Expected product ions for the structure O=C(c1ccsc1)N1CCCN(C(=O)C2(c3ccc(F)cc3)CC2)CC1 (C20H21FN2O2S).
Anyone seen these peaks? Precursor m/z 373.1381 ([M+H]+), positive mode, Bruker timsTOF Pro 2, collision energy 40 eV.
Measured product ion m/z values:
135.061 100
133.046 7
115.055 13
110.991 10
109.046 3
CCS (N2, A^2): 179.6
